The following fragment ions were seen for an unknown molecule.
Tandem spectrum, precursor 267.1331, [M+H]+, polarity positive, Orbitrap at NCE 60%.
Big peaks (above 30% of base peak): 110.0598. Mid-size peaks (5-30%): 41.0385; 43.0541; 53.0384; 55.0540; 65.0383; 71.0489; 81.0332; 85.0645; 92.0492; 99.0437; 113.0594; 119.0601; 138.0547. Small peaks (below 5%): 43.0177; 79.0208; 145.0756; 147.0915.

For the [M+H]+ case the neutral comes to 267.1331 - 1.0073 = 266.1258 Da.
Within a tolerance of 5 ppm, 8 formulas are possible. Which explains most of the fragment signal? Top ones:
C7H19N6O3P +0.7 ppm, 80%
C11H20F2N2OS -2.3 ppm, 72%
C13H18N2O4 -3.1 ppm, 100%
C12H21F2O2P +4.1 ppm, 43%
Highest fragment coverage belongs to C13H18N2O4, which deviates by -3.1 ppm and has RDBE 6.
Explained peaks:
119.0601 C7H7N2+, loss of C6H12O4
113.0594 C6H9O2+, loss of C7H10N2O2
110.0598 C6H8NO+, loss of C7H11NO3
92.0492 C6H6N+, loss of C7H13NO4
81.0332 C5H5O+, loss of C8H14N2O3
71.0489 C4H7O+, loss of C9H12N2O3
53.0384 C4H5+, loss of C9H14N2O4
43.0541 C3H7+, loss of C10H12N2O4
41.0385 C3H5+, loss of C10H14N2O4
Substructures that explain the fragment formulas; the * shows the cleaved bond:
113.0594 *C(=O)CC(*)(C)COC
92.0492 *c1cccc(C)n1
71.0489 *C(*)(C)COC
Output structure O=C(O)CC(C)(COC)NC(=O)c1cccc(C)n1, formula C13H18N2O4.
